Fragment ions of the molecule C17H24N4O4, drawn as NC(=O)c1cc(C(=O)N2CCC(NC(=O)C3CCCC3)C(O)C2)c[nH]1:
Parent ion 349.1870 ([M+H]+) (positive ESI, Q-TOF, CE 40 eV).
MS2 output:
**Intense [> 30 %]** 82.0652 / 120.0084 / 137.0349
**Moderate [5–30 %]** 117.1025 / 195.1497 / 213.1600
**Faint [≤ 5 %]** 69.0700 / 70.0654 / 99.0916 / 100.0757 / 114.0915
CCS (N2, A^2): 189.8
